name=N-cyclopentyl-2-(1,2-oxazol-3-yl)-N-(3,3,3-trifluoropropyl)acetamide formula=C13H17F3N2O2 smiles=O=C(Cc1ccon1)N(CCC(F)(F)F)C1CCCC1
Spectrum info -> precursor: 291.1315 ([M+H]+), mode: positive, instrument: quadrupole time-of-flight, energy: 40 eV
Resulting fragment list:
114.0529 999 C3H7F3N+
82.0289 964 C4H4NO+
109.0400 237 C5H5N2O+
110.0241 202 C5H4NO2+
205.0589 116 C8H8F3N2O+
69.0700 28 C5H9+
77.0197 21 C3H3F2+
Ion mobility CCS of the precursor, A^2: 159.1
